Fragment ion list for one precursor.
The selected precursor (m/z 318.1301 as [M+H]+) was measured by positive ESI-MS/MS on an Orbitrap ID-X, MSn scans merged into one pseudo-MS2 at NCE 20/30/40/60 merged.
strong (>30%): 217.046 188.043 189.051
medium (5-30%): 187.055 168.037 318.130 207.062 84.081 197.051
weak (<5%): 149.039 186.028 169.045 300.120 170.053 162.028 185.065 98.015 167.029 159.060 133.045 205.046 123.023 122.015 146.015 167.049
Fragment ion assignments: 217.046 C13H7F2O+, 189.051 C12H7F2+, 188.043 C12H6F2+. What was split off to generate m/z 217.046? C5H11NO. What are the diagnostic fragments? 84.081 = tetrahydropyridinium (piperidine type). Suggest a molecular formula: C18H17F2NO2. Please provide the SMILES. O=C(c1cccc(-c2c(F)cccc2F)c1)N1CCCC(O)C1.
